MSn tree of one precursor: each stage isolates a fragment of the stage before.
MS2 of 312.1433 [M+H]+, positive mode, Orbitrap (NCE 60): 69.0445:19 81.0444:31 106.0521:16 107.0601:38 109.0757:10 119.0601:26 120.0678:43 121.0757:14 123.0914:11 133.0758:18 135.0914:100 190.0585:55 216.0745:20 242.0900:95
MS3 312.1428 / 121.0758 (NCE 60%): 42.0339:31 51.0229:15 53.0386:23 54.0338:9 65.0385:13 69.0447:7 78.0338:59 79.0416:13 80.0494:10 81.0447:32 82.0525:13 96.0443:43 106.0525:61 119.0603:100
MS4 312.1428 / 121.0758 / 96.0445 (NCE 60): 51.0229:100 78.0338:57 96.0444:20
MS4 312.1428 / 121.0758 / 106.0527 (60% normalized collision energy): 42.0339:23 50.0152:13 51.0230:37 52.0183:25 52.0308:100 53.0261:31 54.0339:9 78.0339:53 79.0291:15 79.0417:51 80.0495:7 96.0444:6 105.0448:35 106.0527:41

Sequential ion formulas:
C14H17F3N5+, minus C7H8F3N3 gives C7H9N2+, minus CH3 gives C6H6N2+
Molecular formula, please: C14H16F3N5. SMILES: Cc1cc(C(F)(F)F)nc(N2CCC(c3ncc[nH]3)CC2)n1.
